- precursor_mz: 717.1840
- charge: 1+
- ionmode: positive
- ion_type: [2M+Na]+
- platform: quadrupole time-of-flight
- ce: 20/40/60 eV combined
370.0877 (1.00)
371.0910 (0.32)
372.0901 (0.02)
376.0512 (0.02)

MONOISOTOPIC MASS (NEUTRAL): 347.0981
Formula: C15H16F3NO5
PRECURSOR_FORMULA: C30H32F6N2NaO10+
